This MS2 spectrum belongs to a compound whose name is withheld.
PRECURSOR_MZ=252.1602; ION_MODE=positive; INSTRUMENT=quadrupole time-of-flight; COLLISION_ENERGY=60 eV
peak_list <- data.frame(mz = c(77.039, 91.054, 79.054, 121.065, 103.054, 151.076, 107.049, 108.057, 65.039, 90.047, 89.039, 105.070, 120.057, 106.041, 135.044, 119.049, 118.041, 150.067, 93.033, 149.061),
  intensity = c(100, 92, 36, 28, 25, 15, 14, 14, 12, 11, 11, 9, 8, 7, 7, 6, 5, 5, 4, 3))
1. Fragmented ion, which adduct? [M+H]+
2. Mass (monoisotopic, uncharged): 251.1521
3. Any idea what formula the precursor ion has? C14H22NO3+
4. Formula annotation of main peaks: 121.065 C8H9O+; 103.054 C8H7+; 91.054 C7H7+; 79.054 C6H7+; 77.039 C6H5+
5. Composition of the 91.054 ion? C7H7+
6. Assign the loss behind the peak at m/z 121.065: C6H13NO2
7. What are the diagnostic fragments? 91.054 = benzyl/tropylium, 77.039 = phenyl
8. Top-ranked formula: C14H21NO3
9. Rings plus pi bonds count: 5
10. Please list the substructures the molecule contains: amide; methoxy; benzene ring
11. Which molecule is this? 3-(3,5-dimethoxyphenyl)-N-(propan-2-yl)propanamide
12. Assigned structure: COc1cc(CCC(=O)NC(C)C)cc(OC)c1
